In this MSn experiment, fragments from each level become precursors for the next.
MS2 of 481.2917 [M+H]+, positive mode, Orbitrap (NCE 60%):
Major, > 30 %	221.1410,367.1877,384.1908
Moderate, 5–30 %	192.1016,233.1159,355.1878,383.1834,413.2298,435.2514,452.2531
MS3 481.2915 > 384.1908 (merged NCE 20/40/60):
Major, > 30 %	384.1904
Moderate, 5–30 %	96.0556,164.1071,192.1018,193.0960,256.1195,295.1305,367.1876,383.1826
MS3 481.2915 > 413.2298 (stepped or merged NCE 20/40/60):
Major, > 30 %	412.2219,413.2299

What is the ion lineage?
C26H37N6O3+ -(C7H13)-> C19H24N6O3+
C26H37N6O3+ -(C5H8)-> C21H29N6O3+
{"formula": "C26H36N6O3", "name": "Mps1-IN-2", "smiles": "CCOc1cc(N2CCC(O)CC2)ccc1Nc1ncc2c(n1)N(C1CCCC1)CCC(=O)N2C"}
